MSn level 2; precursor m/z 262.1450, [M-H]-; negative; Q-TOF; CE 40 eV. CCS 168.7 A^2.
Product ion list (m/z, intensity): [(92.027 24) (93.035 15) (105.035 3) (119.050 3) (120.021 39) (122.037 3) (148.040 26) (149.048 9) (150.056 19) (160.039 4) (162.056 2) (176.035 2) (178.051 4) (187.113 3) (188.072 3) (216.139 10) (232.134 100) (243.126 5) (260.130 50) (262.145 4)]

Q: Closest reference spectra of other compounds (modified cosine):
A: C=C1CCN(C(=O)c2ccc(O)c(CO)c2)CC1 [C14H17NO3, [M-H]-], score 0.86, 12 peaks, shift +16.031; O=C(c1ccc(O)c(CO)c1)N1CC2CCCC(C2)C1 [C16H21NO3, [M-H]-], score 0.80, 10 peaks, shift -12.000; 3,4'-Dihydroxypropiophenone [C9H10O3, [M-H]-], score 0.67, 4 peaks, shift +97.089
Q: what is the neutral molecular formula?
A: C15H21NO3
Q: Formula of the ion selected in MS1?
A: C15H20NO3-
Q: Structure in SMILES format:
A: CN(C(=O)c1ccc(O)c(CO)c1)C1CCCCC1
